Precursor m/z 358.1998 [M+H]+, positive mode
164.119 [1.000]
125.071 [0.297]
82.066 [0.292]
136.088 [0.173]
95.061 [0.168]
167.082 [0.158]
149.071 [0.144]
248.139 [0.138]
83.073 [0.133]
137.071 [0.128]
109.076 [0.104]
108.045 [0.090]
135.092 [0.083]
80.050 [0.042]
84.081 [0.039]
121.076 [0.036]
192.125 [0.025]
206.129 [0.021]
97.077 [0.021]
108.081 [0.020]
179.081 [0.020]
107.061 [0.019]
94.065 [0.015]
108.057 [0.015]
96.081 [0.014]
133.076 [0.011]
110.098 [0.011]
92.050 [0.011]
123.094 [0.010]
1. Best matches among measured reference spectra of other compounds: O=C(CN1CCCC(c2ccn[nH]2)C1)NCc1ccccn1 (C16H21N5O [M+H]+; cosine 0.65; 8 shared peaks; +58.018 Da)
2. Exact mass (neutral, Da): 357.1913
3. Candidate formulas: C17H23N7O2 (+3.4 ppm), C14H27ClF3N5 (+5.1 ppm), C16H30F3NO2S (-6.8 ppm), C25H24FN (+9.1 ppm); 43 CHNOPSFCl formulas within 10 ppm
4. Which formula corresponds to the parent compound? C17H23N7O2
5. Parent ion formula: C17H24N7O2+
6. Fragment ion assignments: 248.139 C13H18N3O2+; 167.082 C8H11N2O2+; 164.119 C9H14N3+; 149.071 C8H9N2O+; 125.071 C6H9N2O+; 95.061 C5H7N2+; 83.073 C5H9N+; 82.066 C5H8N+
7. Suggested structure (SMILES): CC(=O)NCc1cc(OC2CCN(Cc3nnnn3C3CC3)C2)ccn1
8. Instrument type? Bruker timsTOF Pro 2
9. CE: 40 eV
10. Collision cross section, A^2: 182.0
